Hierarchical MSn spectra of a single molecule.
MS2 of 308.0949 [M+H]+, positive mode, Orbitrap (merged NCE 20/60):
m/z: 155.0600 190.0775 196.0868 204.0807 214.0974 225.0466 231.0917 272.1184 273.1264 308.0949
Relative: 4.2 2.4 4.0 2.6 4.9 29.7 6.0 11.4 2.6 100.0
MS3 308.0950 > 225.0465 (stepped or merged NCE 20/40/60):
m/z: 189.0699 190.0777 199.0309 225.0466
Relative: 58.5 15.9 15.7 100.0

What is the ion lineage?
C18H15ClN3+ -(C3H5N3)-> C15H10Cl+
What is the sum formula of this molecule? C18H14ClN3. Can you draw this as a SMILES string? Cc1nnc2n1-c1ccccc1C(c1ccc(Cl)cc1)=CC2.
